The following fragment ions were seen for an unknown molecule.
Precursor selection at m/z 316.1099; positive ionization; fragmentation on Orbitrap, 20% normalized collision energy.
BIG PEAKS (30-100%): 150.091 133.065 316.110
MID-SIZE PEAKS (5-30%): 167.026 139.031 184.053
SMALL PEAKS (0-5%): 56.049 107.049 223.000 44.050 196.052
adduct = [M+H]+
neutral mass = 315.1026
precursor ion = C18H19ClNO2+
fragments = 167.026 C9H8ClO+; 150.091 C9H12NO+; 133.065 C9H9O+
formula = C18H18ClNO2
rdbe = 10
groups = amide; benzene ring; aryl chloride
smiles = O=C(CCc1cccc(Cl)c1)NCC1COc2ccccc21
